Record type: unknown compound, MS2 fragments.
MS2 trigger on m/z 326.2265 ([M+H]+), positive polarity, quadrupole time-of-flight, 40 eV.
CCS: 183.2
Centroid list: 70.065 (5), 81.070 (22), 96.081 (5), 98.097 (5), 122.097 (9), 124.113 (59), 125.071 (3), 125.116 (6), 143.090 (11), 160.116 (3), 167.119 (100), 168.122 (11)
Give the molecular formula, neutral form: C17H31N3OS. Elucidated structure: CCSC1CCCCC1NC(=O)NC1CCN(C2CC2)CC1. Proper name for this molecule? 1-(1-cyclopropylpiperidin-4-yl)-3-[2-(ethylsulfanyl)cyclohexyl]urea.
